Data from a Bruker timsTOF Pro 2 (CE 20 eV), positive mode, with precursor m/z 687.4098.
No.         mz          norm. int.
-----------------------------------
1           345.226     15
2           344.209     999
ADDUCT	[2M+H]+
FORMULA	C18H25N5O2
FRAGMENTS	344.209 C18H26N5O2+
